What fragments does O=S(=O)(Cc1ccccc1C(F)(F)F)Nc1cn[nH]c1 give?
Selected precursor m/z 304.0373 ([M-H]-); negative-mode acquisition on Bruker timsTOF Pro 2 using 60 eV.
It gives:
63.962 100 (O2S-)
82.016 20
143.988 18 (C3H2N3O2S-)
144.995 11
94.040 10
124.020 5
159.045 4
164.033 4
158.034 3
81.033 3
68.995 3 (CF3-)
145.029 2
96.019 2
Collision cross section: 158.2
